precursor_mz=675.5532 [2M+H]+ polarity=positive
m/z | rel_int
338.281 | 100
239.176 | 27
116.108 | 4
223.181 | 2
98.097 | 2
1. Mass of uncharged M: 337.2729
2. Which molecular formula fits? C19H35N3O2
3. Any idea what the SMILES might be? CC1CCN(C2CCC(NC(=O)N3CCCC(O)C3C)CC2)CC1
4. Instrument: Bruker timsTOF Pro 2
5. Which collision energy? stepped 20/40/60 eV
6. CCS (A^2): 278.2
